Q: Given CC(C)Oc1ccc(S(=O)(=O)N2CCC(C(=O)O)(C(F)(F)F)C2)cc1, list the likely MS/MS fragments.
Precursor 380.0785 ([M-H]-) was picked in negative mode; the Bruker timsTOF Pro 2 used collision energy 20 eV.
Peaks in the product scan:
199.0430 7 C9H11O3S-
274.0352 46 C11H10F2NO3S-
336.0888 100 C14H17F3NO3S-
